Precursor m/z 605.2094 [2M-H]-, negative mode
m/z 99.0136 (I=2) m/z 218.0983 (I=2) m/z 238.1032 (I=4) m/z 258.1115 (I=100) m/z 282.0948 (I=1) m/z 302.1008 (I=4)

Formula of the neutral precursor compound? C14H16F3NO3
Note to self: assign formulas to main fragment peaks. 302.1008 C14H15F3NO3-, 258.1115 C13H15F3NO-
Inferred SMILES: CC(C)(C(=O)O)c1ccc(NC(=O)CCC(F)(F)F)cc1
Which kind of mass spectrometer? Bruker timsTOF Pro 2
Energy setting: 40 eV
CCS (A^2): 235.7
